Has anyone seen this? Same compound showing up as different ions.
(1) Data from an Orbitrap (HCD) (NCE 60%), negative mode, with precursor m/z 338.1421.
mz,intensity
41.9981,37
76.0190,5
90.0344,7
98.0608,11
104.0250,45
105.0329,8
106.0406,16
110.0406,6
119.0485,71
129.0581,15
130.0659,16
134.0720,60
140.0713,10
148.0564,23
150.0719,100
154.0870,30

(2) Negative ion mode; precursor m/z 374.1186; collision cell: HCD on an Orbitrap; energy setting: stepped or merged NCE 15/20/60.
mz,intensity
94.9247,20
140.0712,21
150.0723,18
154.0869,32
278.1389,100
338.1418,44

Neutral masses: 339.1494 from 338.1421 as [M-H]-, 339.1492 from 374.1186 as [M+Cl]-.
Formula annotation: C18H18FN5O. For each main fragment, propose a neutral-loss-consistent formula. from the [M-H]- precursor, 150.0719 C9H9FN-, 148.0564 C9H7FN-, 106.0406 C5H4N3-, 104.0250 C5H2N3-, 41.9981 CNO-. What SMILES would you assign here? Cn1cc(-c2nn(C)cc2C(=O)Nc2ccc(F)c(C3CC3)c2)cn1.
